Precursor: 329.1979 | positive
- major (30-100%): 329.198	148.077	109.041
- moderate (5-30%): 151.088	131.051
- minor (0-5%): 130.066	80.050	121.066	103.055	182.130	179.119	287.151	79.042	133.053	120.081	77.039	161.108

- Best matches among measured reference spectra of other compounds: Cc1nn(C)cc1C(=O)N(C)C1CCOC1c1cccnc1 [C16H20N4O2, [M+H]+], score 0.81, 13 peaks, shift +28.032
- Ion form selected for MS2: [M+H]+
- Neutral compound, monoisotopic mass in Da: 328.1899
- Formula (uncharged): C18H24N4O2
- Interpreted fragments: 151.088 C8H11N2O+, 148.077 C9H10NO+, 131.051 C9H7O+, 130.066 C9H8N+, 109.041 C5H5N2O+
- Structural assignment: Cc1c(C(=O)N(C)C2CCOC2c2cccnc2)cnn1C(C)C
- Give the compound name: N,5-dimethyl-1-(propan-2-yl)-N-[(2R,3S)-2-(pyridin-3-yl)oxolan-3-yl]-1H-pyrazole-4-carboxamide
- Which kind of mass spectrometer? Bruker timsTOF Pro 2
- Which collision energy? 20/40/60 eV combined
- CCS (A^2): 186.6
